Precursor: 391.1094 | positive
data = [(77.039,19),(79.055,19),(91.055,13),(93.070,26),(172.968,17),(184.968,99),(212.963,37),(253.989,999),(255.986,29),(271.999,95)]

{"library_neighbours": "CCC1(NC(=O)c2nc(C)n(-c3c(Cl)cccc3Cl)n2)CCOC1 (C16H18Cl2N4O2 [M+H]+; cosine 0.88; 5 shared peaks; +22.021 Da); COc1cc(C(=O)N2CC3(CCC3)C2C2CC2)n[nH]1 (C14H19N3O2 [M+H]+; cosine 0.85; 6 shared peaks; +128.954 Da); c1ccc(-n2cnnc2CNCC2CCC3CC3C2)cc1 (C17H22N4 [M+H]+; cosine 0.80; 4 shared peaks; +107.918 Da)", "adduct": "[M+H]+", "formula": "C19H20Cl2N4O", "smiles": "Cc1nc(C(=O)N2CC(C3CC3)C2C2CC2)nn1-c1c(Cl)cccc1Cl", "instrument": "Bruker timsTOF Pro 2", "collision_energy": "40 eV", "ccs": "191.1"}
